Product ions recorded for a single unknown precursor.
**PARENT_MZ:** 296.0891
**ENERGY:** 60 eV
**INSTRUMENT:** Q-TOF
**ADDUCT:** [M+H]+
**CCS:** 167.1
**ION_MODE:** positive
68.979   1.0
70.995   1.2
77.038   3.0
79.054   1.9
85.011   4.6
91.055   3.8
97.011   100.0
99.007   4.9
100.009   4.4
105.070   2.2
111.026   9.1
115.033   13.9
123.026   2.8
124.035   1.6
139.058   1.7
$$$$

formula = C13H17N3OS2
groups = amide, thiophene
smiles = CCc1nnsc1C(=O)NC(c1cccs1)C(C)C
